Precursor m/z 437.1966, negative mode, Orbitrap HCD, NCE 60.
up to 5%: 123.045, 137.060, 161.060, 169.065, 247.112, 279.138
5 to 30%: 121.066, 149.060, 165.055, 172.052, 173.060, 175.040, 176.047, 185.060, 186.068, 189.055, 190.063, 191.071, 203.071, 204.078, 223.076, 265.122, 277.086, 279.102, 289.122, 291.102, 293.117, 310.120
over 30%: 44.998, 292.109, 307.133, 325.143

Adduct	[M+HCOO]-
Neutral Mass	392.1999
Formula	C22H29FO5
Rdbe	8
Class	Hydroxysteroids
Smiles	CC1CC2C3CCC4=CC(=O)C=CC4(C)C3(F)C(O)CC2(C)C1(O)C(=O)CO
